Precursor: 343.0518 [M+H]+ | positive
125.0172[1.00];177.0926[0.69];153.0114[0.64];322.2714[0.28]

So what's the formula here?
C14H15ClN2O4S
Identified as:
3-chloro-5-[(3-cyanopiperidin-1-yl)sulfonyl]-2-methylbenzoic acid
SMILES:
Cc1c(Cl)cc(S(=O)(=O)N2CCCC(C#N)C2)cc1C(=O)O
Which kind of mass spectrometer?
Bruker timsTOF Pro 2
Energy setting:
40 eV
Collision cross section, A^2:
246.3
